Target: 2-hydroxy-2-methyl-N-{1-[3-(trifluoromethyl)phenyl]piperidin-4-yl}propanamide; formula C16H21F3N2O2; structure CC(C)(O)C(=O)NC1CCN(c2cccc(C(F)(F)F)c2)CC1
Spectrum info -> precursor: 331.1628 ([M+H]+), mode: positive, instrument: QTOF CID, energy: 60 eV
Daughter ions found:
228.1005:20[C12H13F3N+] 226.0845:13[C12H11F3N+] 213.0763:6[C11H10F3N+] 212.0687:10[C11H9F3N+] 211.0614:10[C11H8F3N+] 200.0694:25 198.0542:7 186.0535:16[C9H7F3N+] 180.0631:5 174.0535:100[C8H7F3N+] 173.0361:17 172.0381:95[C8H5F3N+] 166.0465:7[C9H6F2N+] 154.0474:6 145.0272:87 127.0361:15
Ion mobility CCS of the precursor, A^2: 175.8
